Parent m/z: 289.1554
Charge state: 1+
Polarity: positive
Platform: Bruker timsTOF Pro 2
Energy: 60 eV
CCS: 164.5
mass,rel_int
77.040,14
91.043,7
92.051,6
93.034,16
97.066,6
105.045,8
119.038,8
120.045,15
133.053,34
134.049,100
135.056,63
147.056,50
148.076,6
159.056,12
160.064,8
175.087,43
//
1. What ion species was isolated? [M+H]+
2. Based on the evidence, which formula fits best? C16H20N2O3
3. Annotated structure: CC1CN(c2nc3ccccc3o2)CC2(CCCOC2)O1
